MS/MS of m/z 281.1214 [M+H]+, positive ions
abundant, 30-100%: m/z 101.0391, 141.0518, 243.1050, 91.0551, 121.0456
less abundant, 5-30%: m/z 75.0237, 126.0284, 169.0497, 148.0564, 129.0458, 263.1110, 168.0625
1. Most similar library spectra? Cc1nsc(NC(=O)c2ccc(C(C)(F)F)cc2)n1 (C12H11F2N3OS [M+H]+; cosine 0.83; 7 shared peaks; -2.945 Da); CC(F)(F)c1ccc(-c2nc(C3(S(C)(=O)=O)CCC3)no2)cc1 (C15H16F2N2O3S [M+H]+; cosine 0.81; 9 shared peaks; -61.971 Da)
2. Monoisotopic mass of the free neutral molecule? 280.1136
3. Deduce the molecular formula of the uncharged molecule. C13H14F2N4O
4. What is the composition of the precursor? C13H15F2N4O+
5. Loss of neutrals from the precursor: H2O (water) to 263.1110
6. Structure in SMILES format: n1c(NC(=O)c2ccc(C(C)(F)F)cc2)nc(C)n1C
7. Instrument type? Bruker timsTOF Pro 2
8. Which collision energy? 60 eV
9. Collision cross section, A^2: 166.5
